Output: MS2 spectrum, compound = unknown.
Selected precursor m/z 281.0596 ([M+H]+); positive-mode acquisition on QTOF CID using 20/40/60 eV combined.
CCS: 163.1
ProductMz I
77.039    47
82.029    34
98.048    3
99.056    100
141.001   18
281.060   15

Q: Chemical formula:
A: C12H12N2O4S
Q: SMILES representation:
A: N(C(=O)CS(=O)(=O)c1ccccc1)c1cc(C)no1
